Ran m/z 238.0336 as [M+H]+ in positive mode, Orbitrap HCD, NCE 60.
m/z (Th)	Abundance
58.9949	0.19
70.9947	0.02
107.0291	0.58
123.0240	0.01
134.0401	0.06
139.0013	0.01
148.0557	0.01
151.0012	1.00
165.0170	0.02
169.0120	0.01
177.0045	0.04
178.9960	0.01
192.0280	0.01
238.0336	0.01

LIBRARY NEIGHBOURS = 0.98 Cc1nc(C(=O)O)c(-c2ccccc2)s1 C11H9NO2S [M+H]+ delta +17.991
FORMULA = C11H8FNO2S
PRECURSOR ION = C11H9FNO2S+
FRAGMENTS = 177.0045 C9H4FNS+
GROUPS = carboxylic acid; benzene ring; thiazole; aryl fluoride
SMILES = Cc1nc(C(=O)O)c(-c2ccc(F)cc2)s1
